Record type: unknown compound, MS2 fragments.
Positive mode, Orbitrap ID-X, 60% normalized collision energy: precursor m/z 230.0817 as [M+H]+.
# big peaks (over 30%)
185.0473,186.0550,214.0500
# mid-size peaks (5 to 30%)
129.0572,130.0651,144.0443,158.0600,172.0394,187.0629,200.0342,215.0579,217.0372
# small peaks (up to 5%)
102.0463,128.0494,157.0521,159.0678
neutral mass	229.0739
precursor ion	C13H12NO3+
fragments	214.0500 C12H8NO3+; 186.0550 C11H8NO2+; 185.0473 C11H7NO2+
formula	C13H11NO3
rdbe	9
class	Quinolines and derivatives / Furanoquinolines
groups	methoxy, benzene ring, pyridine, furan
name	Pteleine
smiles	c1cc2c(OC)c3cc(OC)ccc3nc2o1
main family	Rutaceae
